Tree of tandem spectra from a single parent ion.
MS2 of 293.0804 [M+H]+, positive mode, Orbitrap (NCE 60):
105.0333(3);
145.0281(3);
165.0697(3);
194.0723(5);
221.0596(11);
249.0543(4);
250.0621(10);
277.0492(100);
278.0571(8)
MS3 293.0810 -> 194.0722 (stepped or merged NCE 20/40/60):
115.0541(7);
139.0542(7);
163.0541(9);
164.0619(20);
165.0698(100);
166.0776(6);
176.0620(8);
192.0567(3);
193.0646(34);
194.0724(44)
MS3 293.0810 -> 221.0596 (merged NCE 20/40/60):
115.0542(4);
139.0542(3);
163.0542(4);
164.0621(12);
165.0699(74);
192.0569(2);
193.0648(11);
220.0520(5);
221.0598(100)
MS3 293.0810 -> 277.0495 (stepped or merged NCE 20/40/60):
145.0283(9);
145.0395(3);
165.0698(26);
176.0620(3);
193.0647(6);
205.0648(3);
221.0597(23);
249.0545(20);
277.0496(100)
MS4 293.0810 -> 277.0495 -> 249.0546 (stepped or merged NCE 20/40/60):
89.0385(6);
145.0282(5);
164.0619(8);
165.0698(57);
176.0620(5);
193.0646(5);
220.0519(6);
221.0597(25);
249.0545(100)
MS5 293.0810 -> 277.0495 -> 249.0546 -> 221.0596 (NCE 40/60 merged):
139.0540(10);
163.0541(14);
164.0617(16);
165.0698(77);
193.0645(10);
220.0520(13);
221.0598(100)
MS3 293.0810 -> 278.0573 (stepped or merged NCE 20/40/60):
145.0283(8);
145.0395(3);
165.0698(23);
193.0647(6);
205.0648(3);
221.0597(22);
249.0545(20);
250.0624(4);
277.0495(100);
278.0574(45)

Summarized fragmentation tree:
C18H13O4+ -(CH4)-> C17H9O4+ -(CO)-> C16H9O3+ -(CO)-> C15H9O2+
C18H13O4+ -(CH3)-> C17H10O4+
formula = C18H12O4
class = Phenylpropanoids and polyketides > Flavonoids
smiles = COc1c(-c2ccccc2)oc2c(ccc3occc32)c1=O
name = Karanjin
main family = Fabaceae
